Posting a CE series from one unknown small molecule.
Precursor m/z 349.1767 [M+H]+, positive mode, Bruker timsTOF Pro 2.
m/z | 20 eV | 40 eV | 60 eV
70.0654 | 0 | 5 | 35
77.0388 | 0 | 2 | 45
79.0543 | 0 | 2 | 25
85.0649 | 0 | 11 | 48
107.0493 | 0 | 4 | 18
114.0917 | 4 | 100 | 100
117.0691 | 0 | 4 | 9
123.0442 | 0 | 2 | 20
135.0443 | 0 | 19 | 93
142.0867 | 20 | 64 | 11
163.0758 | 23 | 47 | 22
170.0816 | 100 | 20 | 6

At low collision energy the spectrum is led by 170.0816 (C8H12NO3+); at high energy, 114.0917 (C6H12NO+) takes over.
fragments	170.0816 C8H12NO3+, 163.0758 C10H11O2+, 142.0867 C7H12NO2+, 135.0443 C8H7O2+, 123.0442 C7H7O2+, 114.0917 C6H12NO+, 107.0493 C7H7O+, 85.0649 C5H9O+
formula	C18H24N2O5
smiles	O=C(CN1CCCCC(O)C1=O)NCc1cccc2c1OCCCO2
